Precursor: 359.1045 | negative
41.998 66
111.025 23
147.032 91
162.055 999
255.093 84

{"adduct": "[M+HCOO]-", "candidate_formulas": "C14H20Cl2N4 (-0.7 ppm), C17H15FN2O3 (-1.2 ppm), C20H14N2O2 (+2.4 ppm), C10H21ClFN4O2P (-3.7 ppm), C12H18N4O4S (+4.5 ppm); 29 CHNOPSFCl formulas within 5 ppm", "formula": "C17H15FN2O3", "precursor_ion": "C18H16FN2O5-", "fragments": "41.998 CNO-", "smiles": "c1cc(F)ccc1NC(=O)COc1cccc2c1CCNC2=O", "instrument": "Orbitrap ID-X", "collision_energy": "60% (normalized)"}
